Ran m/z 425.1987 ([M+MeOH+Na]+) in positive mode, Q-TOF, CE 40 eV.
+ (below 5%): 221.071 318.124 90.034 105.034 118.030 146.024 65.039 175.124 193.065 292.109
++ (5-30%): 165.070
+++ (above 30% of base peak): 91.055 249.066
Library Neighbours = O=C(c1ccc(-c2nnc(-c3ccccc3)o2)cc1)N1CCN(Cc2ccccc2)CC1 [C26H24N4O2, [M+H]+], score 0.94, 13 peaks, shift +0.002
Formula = C20H26N4OS
Fragments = 91.055 C7H7+
Smiles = O=C(c1cccc(CN2CCCC2)c1)N1CCCN(c2nccs2)CC1
